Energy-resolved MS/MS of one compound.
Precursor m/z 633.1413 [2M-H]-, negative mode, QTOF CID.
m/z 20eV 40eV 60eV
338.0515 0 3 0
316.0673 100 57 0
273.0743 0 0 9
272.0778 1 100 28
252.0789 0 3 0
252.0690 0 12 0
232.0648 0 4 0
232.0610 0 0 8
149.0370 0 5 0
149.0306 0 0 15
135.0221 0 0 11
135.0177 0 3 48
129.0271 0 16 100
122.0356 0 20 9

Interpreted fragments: 135.0177 C4H2F3N2-, 129.0271 C5H3F2N2-, 122.0356 C5H4N3O-. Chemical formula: C11H10F3N5O3. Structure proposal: O=C(O)Cn1cc(NC(=O)Cn2ccc(C(F)(F)F)n2)cn1.
